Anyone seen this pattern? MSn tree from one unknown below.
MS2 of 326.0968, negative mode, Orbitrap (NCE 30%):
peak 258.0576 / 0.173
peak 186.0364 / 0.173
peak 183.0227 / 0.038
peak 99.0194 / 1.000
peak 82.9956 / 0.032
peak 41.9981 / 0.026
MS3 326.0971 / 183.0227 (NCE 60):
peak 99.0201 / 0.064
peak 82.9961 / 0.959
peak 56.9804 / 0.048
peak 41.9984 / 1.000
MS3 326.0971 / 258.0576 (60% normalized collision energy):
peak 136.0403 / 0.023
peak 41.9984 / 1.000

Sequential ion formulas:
C17H16N3O2S-, minus C10H9N gives C7H7N2O2S-
The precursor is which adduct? [M-H]-
So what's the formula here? C17H17N3O2S
Structure, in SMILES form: O=C(CNC(=O)c1cccs1)NCCc1c[nH]c2ccccc12
